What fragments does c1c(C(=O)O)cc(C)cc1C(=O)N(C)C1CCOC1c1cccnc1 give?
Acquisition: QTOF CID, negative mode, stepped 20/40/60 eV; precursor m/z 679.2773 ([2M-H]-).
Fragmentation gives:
faint [up to 5%]: 133.0655 [C9H9O-] 173.0724 [C10H9N2O-] 175.0511 [C9H7N2O2-]
moderate [5 to 30%]: 148.0767 [C9H10NO-]
intense [over 30%]: 339.1358 [C19H19N2O4-]
CCS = 250.8
